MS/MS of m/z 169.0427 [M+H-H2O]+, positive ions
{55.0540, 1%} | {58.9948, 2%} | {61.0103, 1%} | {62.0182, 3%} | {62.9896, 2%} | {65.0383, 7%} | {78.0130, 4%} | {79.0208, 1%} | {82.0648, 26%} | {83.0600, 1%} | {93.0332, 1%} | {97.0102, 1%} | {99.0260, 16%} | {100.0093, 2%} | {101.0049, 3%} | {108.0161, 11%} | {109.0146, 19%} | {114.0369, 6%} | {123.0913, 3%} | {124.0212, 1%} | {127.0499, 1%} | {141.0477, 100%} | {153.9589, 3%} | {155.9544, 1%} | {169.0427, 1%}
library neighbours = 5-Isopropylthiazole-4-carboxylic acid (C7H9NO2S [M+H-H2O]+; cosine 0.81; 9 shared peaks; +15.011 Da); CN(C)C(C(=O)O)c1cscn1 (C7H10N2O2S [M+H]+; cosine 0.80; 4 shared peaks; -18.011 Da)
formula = C7H10N2O2S
smiles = CC(C)c1sc(N)nc1C(=O)O
instrument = Orbitrap ID-X
collision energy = NCE 30
